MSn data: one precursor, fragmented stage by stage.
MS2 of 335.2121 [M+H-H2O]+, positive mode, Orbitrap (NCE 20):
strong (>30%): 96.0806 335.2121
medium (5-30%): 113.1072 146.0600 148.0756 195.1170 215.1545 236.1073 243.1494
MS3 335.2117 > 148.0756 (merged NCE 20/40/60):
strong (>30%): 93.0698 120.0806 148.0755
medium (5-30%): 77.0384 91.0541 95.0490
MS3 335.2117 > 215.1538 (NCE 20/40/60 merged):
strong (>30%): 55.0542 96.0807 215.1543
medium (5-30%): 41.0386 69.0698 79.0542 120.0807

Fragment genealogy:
C22H27N2O+ -(C13H17N)-> C9H10NO+
C22H27N2O+ -(C8H8O)-> C14H19N2+
Assigned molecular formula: C22H28N2O2
Deduced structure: Cc1ccc(C(O)(C(=O)NNC2CCCCC2)c2ccc(C)cc2)cc1
